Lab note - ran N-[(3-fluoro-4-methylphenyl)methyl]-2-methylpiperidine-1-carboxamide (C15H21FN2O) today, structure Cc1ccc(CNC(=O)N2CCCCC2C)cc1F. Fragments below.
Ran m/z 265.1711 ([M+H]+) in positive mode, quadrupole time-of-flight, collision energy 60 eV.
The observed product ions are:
abundant (>30%): m/z 123.0612 [C8H8F+] 77.0394 103.0549
less abundant (5-30%): m/z 97.0454 [C6H6F+] 102.0467 [C8H6+] 101.0386 [C8H5+]
low abundance (<5%): m/z 95.0299 [C6H4F+] 121.0448 [C8H6F+] 98.0968 [C6H12N+] 75.0237 100.1128 [C6H14N+] 122.0534 [C8H7F+]
CCS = 164.2
